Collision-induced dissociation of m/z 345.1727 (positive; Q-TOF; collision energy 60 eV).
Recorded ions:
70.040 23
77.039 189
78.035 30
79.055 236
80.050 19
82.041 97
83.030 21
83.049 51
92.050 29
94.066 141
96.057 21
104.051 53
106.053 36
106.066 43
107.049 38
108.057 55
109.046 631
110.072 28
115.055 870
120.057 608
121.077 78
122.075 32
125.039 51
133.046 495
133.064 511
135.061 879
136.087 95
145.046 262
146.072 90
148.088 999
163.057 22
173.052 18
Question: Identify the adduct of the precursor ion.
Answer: [M+H]+
Question: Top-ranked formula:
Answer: C18H21FN4O2
Question: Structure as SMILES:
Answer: O=C(CC=Cc1ccc(F)cc1)NCC1CC(c2nnc[nH]2)CC1O
